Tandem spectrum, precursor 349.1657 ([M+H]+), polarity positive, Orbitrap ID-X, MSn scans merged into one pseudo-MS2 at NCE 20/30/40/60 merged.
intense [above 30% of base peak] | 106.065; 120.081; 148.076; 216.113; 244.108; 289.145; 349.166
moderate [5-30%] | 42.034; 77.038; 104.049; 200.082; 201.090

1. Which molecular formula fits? C20H20N4O2
2. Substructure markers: 77.038 = phenyl
3. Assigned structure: CN(C)c1cccc(-c2nc(C3CC(=O)N(c4ccccc4)C3)no2)c1
4. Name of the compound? 4-{5-[3-(dimethylamino)phenyl]-1,2,4-oxadiazol-3-yl}-1-phenylpyrrolidin-2-one
